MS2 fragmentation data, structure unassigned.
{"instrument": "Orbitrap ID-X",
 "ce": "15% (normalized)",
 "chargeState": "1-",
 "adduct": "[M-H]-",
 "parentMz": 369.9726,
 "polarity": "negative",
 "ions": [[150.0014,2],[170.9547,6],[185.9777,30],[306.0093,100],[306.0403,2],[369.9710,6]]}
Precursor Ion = C13H9ClN3O4S2-
Fragments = 185.9777 C7H5ClNOS-
Formula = C13H10ClN3O4S2
Rdbe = 10
Class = Carboxylic acids and derivatives / Amino acids, peptides, and analogues
Smiles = CN1C(C(=O)Nc2ccccn2)=C(O)c2sc(Cl)cc2S1(=O)=O
Name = Lornoxicam
